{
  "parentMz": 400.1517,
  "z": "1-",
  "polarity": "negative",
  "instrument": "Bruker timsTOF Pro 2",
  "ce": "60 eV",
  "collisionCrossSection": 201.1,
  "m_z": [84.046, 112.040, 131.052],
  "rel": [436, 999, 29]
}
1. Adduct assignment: [M+HCOO]-
2. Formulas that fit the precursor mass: C10H23FN7O4P (+0.5 ppm), C19H21N3O4 (+0.8 ppm), C14H21F4N3O3 (+4.5 ppm), C19H24ClF2NO (+5.8 ppm); 60 CHNOPSFCl formulas within 10 ppm
3. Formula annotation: C19H21N3O4
4. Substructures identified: amide; lactam; benzene ring; furan
5. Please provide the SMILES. CNC(=O)C1CC(=O)N(C2CN(C(=O)c3cc4cc(C)ccc4o3)C2)C1
6. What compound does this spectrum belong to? N-methyl-1-[1-(5-methyl-1-benzofuran-2-carbonyl)azetidin-3-yl]-5-oxopyrrolidine-3-carboxamide
